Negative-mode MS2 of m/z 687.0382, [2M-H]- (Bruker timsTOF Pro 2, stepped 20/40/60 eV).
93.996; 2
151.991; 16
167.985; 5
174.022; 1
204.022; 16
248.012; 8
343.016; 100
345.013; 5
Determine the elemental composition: C13H13ClN2O5S
MS2 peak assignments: 248.012 C12H7ClNO3-; 167.985 C7H3ClNO2-; 151.991 C7H3ClNO-
Structure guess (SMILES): CNS(=O)(=O)c1cc(C(=O)Nc2ccc(Cl)cc2O)c(C)o1
